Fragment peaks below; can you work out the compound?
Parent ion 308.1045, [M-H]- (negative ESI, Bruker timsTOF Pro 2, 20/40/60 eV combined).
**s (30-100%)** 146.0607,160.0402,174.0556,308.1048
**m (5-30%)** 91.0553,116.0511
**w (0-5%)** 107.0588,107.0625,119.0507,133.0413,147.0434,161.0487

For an [M-H]- ion, the uncharged species has mass 308.1045 + 1.0073 = 309.1118 Da.
10 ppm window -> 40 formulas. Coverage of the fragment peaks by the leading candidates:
C10H15N9OS -0.8 ppm, 100%
C17H15N3O3 +1.4 ppm, 100%
C14H16FN3O4 -2.3 ppm, 100%
Result: C17H15N3O3 (+1.4 ppm, RDBE 12). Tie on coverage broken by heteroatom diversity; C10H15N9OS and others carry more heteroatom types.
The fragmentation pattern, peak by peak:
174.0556 C10H8NO2-, loss of C7H6N2O
160.0402 C9H6NO2-, loss of C8H8N2O
146.0607 C9H8NO-, loss of C8H6N2O2
116.0511 C8H6N-, loss of C9H8N2O3
91.0553 C7H7-, loss of C10H7N3O3
Candidate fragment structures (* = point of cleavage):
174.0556 *CN1C(=O)c2ccc(C)cc2C1=O
160.0402 *N1C(=O)c2ccc(C)cc2C1=O
91.0553 *c1ccc(C)cc1*
It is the C17H15N3O3 compound drawn as Cc1ccc2c(c1)C(=O)N(CC(=O)Nc1cnccc1C)C2=O.
